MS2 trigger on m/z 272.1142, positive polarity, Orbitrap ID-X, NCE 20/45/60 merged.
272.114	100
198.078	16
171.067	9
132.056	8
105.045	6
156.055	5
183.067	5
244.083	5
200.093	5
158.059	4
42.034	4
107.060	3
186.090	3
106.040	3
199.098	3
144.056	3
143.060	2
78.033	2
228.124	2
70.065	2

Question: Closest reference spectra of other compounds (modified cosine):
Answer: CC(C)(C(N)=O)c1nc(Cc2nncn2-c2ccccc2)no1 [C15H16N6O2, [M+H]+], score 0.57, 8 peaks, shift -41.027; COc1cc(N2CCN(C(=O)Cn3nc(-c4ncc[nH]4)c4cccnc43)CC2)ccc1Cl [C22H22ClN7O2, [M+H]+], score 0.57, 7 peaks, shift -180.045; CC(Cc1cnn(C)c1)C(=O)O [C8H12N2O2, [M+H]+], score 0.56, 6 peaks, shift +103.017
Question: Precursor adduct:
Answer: [M+H]+
Question: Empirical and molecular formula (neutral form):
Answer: C13H13N5O2
Question: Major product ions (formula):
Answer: 244.083 C11H10N5O2+, 198.078 C10H8N5+, 183.067 C10H7N4+
Question: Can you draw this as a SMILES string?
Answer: CCn1ncc(-c2ccnc3cc(C(=O)O)nn23)c1C
Question: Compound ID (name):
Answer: 7-(1-ethyl-5-methyl-1H-pyrazol-4-yl)pyrazolo[1,5-a]pyrimidine-2-carboxylic acid
